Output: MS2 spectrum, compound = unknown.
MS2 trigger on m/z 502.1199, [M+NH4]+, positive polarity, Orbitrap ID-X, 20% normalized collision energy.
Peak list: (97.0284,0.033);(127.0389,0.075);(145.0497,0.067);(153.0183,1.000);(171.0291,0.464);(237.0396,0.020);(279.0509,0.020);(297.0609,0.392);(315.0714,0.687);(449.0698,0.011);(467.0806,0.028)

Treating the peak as [M+NH4]+ leaves a neutral of 502.1199 - 18.0338 = 484.0861 Da.
Q: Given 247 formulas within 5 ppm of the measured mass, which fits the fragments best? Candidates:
C21H24O9S2 -0.2 ppm, 99%
C23H18F5O4P -0.4 ppm, 99%
C16H17ClN8O8 +0.6 ppm, 99%
C22H14F6N2O4 +0.6 ppm, 99%
C20H20O14 +1.6 ppm, 99%
Result: C20H20O14 (+1.6 ppm, RDBE 11). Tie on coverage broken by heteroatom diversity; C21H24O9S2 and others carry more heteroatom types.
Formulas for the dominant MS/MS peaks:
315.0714 C13H15O9+, loss of C7H9NO5
297.0609 C13H13O8+, loss of C7H11NO6
171.0291 C7H7O5+, loss of C13H17NO9
153.0183 C7H5O4+, loss of C13H19NO10
145.0497 C6H9O4+, loss of C14H15NO10
127.0389 C6H7O3+, loss of C14H17NO11
97.0284 C5H5O2+, loss of C15H19NO12
Structure: O=C(OCC1OC(OC(=O)c2cc(O)c(O)c(O)c2)C(O)C(O)C1O)c1cc(O)c(O)c(O)c1 (C20H20O14).
Assign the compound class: Phenylpropanoids and polyketides / Tannins
Which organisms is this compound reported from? Phyllanthus emblica, Terminalia chebula, Vachellia tortilis, among others
